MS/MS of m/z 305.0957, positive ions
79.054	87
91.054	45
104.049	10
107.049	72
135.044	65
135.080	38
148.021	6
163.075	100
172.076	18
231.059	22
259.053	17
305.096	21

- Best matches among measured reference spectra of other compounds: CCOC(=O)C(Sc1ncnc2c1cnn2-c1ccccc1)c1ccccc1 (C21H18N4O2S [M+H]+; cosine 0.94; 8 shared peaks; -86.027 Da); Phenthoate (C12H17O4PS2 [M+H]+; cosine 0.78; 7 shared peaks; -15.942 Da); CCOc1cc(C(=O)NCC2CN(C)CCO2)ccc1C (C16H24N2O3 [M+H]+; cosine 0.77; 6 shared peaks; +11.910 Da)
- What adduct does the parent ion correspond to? [M+H]+
- Molecular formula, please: C15H16N2O3S
- Precursor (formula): C15H17N2O3S+
- Write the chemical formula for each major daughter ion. 163.075 C10H11O2+; 135.044 C8H7O2+; 107.049 C7H7O+; 91.054 C7H7+; 79.054 C6H7+
- What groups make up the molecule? ester; thioether; benzene ring; pyrimidine
- Canonical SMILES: CCOC(=O)C(Sc1nc(=O)cc(C)[nH]1)c1ccccc1
- Identify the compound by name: ETHYL 2-[(4-HYDROXY-6-METHYLPYRIMIDIN-2-YL)SULFANYL]-2-PHENYLACETATE
- Instrument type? Orbitrap ID-X
- Which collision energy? stepped or merged NCE 20/30/60
